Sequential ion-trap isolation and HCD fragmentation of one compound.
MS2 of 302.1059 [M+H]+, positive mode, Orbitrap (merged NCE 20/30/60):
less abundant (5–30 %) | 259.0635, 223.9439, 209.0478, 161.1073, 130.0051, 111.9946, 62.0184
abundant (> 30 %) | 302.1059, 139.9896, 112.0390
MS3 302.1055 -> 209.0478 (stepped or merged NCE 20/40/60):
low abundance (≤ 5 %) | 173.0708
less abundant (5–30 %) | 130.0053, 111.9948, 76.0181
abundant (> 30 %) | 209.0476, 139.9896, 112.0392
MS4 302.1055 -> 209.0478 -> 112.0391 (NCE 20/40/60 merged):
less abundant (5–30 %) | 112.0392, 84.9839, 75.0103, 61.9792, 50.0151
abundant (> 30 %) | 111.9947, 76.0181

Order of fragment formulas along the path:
C16H17ClN3O+ -(C6H7N)-> C10H10ClN2O+
FORMULA: C16H16ClN3O
SMILES: c1cccc(N2CCN(C(=O)c3cccnc3Cl)CC2)c1
NAME: 1-(2-CHLORONICOTINOYL)-4-PHENYLPIPERAZINE
